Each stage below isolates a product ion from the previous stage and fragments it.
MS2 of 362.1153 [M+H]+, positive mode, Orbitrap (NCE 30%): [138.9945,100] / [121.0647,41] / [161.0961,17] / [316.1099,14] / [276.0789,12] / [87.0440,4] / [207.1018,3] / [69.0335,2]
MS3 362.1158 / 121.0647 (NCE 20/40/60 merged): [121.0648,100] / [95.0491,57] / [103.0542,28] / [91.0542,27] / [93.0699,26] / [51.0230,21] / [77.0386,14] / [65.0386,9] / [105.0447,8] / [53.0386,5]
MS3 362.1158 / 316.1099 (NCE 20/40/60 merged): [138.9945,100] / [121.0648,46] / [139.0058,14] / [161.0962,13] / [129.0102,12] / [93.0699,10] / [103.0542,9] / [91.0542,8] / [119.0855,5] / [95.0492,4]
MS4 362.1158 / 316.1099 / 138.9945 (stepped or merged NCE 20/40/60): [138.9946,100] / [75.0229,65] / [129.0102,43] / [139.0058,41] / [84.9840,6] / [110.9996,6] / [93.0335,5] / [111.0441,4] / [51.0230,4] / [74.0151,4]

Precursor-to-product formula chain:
C19H21ClNO4+, minus C11H12ClNO3 gives C8H9O+
C19H21ClNO4+, minus CH2O2 gives C18H19ClNO2+, minus C11H15NO gives C7H4ClO+
formula: C19H20ClNO4
class: Phenoxyacetic acid derivatives
smiles: CC(C)(Oc1ccc(CCNC(=O)c2ccc(Cl)cc2)cc1)C(=O)O
name: bezafibrate
